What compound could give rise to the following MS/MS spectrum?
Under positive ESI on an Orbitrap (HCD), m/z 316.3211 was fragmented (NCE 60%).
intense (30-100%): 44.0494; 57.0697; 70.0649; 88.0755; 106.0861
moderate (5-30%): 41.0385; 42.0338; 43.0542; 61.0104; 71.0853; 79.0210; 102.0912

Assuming [M+NH4]+, subtracting the adduct gives 316.3211 - 18.0338 = 298.2873 Da for the neutral.
Only C19H38O2 is consistent with the accurate mass at 5 ppm (+0.3 ppm, RDBE 1).
Candidate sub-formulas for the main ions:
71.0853 C5H11+, loss of C14H31NO2
57.0697 C4H9+, loss of C15H33NO2; butyl cation
43.0542 C3H7+, loss of C16H35NO2
41.0385 C3H5+, loss of C16H37NO2
Substructure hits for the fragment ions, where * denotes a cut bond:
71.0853 *CCCCC
57.0697 *CCCC
Based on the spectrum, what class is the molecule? Lipids and lipid-like molecules > Fatty Acyls > Fatty acid esters
Literature-reported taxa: Vaccinium vitis-idaea, Pueraria montana, Cinnamomum philippinense, Cinnamomum kotoense
Answer: Methyl stearate; C19H38O2; CCCCCCCCCCCCCCCCCC(=O)OC
